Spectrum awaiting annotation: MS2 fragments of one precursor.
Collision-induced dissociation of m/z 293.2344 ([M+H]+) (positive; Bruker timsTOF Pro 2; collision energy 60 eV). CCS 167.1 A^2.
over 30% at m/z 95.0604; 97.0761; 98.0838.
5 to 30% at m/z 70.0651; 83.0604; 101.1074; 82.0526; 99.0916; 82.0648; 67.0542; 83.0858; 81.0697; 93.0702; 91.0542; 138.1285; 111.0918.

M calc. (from [M+H]+): 293.2344 - 1.0073 = 292.2271 Da
Q: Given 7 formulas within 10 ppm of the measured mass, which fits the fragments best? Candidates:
C13H29FN4O2 -1.1 ppm, 30%
C16H28N4O +2.8 ppm, 96%
C9H25FN10 +8.1 ppm, 64%
Note: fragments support C16H28N4O best. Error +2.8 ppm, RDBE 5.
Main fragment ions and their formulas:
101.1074 C5H13N2+, loss of C11H16N2O
98.0838 C5H10N2+, loss of C11H19N2O
97.0761 C5H9N2+, loss of C11H20N2O
95.0604 C5H7N2+, loss of C11H22N2O
83.0604 C4H7N2+, loss of C12H22N2O
82.0526 C4H6N2+, loss of C12H23N2O
70.0651 C4H8N+, loss of C12H21N3O
Fragment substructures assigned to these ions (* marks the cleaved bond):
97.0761 *Cc1nccn1C
95.0604 *Cc1nccn1C
83.0604 *c1nccn1C
82.0526 *c1nccn1C
Confirmed: Cn1ccnc1CN1CCN(CC2(O)CCCCC2)CC1 (C16H28N4O).
